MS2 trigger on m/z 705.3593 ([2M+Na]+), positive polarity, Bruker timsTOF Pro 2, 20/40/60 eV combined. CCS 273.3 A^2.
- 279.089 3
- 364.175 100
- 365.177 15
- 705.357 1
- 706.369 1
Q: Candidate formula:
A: C18H23N5O2
Q: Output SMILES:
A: Cc1ccc(-c2nnc(NC(=O)C3CC(=O)N(CC(C)C)C3)[nH]2)cc1
Q: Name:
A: N-[5-(4-methylphenyl)-4H-1,2,4-triazol-3-yl]-1-(2-methylpropyl)-5-oxopyrrolidine-3-carboxamide
